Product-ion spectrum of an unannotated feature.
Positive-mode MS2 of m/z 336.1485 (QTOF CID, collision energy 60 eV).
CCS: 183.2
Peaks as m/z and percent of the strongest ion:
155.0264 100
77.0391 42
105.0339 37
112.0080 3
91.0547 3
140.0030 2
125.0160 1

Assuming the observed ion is [M+H]+, M is 336.1485 - 1.0073 = 335.1412 Da.
Mass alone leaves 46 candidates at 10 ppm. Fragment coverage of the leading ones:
C15H21N5O2S -1.1 ppm, 100%
C17H22ClN3O2 +3.5 ppm, 100%
C12H23Cl2N7 +6.0 ppm, 100%
Same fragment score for C17H22ClN3O2 and C12H23Cl2N7; reported formula C17H22ClN3O2 (error +3.5 ppm, RDBE 8).
With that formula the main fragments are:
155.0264 C8H8ClO+, loss of C9H15N3O
105.0339 C7H5O+, loss of C10H18ClN3O
77.0391 C6H5+, loss of C11H18ClN3O2; phenyl
Structural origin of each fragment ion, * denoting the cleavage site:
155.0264 *Cc1ccc(OC)c(Cl)c1
105.0339 *c1ccc(OC)c(*)c1
These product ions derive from COc1ccc(CN2CCCC(c3nnc(C)o3)C2C)cc1Cl, molecular formula C17H22ClN3O2.
Stereochemistry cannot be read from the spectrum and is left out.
